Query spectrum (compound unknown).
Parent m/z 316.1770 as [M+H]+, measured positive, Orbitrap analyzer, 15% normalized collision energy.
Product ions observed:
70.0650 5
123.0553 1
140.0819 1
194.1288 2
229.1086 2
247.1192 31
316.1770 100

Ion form [M+H]+; neutral M computed as 316.1770 - 1.0073 = 315.1697.
Candidate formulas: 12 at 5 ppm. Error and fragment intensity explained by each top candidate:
C8H23ClFN9O -0.3 ppm, 94%
C16H21N5O2 +0.6 ppm, 100%
C16H29NOS2 +2.1 ppm, 89%
C11H22ClN9 +3.3 ppm, 97%
Discriminating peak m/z 140.0819: C16H21N5O2 explains as C6H10N3O+; C11H22ClN9 has no candidate.
On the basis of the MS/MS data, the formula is C16H21N5O2 (+0.6 ppm; 9 rings and double bonds).
Key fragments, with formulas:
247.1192 C12H15N4O2+, loss of C4H7N
70.0650 C4H8N+, loss of C12H14N4O2; pyrrolinium (proline/pyrrolidine immonium)
Substructure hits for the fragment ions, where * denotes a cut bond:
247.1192 *Oc1cnccc1CNC(=O)Cn1cc(C)cn1
70.0650 *C1CCNC1
Confirmed: Cc1cnn(CC(=O)NCc2ccncc2OC2CCNC2)c1 (C16H21N5O2).
